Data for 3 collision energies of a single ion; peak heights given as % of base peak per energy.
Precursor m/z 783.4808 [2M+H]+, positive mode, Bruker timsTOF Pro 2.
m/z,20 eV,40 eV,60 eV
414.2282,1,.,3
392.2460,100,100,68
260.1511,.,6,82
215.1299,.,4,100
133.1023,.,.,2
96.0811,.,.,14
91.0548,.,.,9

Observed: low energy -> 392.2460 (C23H30N5O+) base peak; high energy -> 215.1299 (C12H15N4+) base peak.
What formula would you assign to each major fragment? 392.2460 C23H30N5O+, 260.1511 C13H18N5O+, 215.1299 C12H15N4+, 96.0811 C6H10N+. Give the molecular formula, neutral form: C23H29N5O. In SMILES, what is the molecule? CCCC(NC(=O)CN1CCC(c2nnc3ccccn23)CC1)c1ccccc1.
